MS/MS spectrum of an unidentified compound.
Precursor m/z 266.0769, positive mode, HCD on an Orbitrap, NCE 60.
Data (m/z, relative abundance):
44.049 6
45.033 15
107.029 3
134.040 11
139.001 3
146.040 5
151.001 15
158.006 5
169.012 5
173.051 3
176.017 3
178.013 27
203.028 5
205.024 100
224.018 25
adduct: [M+H]+
formula: C12H12FN3OS
name: N-(2-Aminoethyl)-5-(3-fluorophenyl)-1,3-thiazole-4-carboxamide
smiles: c1nc(C(=O)NCCN)c(-c2cccc(F)c2)s1
